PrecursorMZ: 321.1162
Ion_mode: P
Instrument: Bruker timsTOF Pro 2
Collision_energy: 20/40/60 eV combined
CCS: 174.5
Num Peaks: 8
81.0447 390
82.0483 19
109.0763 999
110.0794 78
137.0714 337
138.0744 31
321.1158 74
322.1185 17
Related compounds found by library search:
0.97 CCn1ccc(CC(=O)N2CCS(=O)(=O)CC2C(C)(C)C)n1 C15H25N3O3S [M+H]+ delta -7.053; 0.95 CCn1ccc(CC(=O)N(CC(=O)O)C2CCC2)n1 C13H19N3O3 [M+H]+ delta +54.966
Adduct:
[M+H]+
What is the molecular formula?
C15H14F2N4O2
Determine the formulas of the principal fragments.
137.0714 C7H9N2O+; 109.0763 C6H9N2+; 81.0447 C4H5N2+
Resolved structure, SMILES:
CCn1ccc(CC(=O)N2CC(=O)Nc3cc(F)c(F)cc32)n1
